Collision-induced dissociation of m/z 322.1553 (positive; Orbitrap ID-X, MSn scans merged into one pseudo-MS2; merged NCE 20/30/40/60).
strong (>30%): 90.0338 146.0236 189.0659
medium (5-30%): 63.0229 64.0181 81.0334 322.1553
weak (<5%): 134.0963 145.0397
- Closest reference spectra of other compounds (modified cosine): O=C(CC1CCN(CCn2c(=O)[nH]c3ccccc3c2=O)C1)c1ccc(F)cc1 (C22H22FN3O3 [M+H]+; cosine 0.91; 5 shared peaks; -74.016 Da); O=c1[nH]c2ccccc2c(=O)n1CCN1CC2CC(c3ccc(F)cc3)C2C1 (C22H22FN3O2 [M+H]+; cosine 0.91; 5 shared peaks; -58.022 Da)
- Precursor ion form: [M+H]+
- Formula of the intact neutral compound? C19H19N3O2
- Parent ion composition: C19H20N3O2+
- What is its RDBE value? 12
- Which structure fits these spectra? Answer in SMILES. O=c1[nH]c2ccccc2c(=O)n1CCN1CCc2ccccc2C1
